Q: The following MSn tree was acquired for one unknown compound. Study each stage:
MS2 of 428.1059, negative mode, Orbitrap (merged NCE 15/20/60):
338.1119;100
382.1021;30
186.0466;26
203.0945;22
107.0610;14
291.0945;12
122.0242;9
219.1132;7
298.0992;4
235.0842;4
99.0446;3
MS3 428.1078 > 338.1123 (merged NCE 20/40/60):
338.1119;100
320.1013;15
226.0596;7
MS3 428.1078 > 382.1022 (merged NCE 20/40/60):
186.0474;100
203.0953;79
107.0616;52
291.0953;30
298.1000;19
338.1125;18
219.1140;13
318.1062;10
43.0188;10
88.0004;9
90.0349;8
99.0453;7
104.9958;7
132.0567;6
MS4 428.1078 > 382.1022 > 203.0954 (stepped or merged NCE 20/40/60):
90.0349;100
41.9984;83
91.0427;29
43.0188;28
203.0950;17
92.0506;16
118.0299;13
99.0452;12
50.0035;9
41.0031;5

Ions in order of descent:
C18H17F3N3O6- -(C2H2O4)-> C16H15F3N3O2-
C18H17F3N3O6- -(CH2O2)-> C17H15F3N3O4- -(C5H2F3N2O2)-> C12H13NO2-
adduct: [M+HCOO]-
formula: C17H16F3N3O4
smiles: O=C(O)c1cnn(-c2cccc(NC(=O)C3CCCOC3)c2)c1C(F)(F)F
